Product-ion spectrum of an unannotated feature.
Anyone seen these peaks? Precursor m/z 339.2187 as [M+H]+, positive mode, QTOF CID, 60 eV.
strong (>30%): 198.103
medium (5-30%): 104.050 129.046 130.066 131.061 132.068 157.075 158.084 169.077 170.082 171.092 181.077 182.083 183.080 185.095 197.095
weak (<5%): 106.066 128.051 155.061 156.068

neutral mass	338.2107
formula	C20H26N4O
smiles	Cc1ccnc(-c2ccc(NCC(=O)NC3CCC(C)CC3)cc2)n1
